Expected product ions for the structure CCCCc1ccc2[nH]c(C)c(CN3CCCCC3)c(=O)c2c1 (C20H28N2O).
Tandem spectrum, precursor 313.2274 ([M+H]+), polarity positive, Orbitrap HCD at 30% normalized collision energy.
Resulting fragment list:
masses = { 86.0960, 204.1494, 228.1382 };
heights = { 0.411, 0.061, 1.000 };
ion = ["C5H12N+", "", "C15H18NO+"]
